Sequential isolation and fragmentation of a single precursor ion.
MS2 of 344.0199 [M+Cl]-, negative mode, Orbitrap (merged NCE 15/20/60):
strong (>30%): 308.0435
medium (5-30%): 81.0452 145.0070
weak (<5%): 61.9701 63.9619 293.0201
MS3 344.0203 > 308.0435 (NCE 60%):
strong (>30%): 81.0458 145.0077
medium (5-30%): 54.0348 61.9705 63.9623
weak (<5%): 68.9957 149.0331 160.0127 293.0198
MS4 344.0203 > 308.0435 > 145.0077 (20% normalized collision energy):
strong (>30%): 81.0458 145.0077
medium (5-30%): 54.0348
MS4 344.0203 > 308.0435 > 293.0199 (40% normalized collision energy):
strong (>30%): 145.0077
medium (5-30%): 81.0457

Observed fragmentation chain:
C9H10ClF3N5O2S- -(ClH)-> C9H9F3N5O2S- -(C5H4F3N3)-> C4H5N2O2S-
C9H10ClF3N5O2S- -(ClH)-> C9H9F3N5O2S- -(CH3)-> C8H6F3N5O2S-
{"formula": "C9H10F3N5O2S", "name": "1-methyl-N-[1-methyl-3-(trifluoromethyl)-1H-pyrazol-4-yl]-1H-pyrazole-4-sulfonamide", "smiles": "Cn1cc(S(=O)(=O)Nc2cn(C)nc2C(F)(F)F)cn1"}
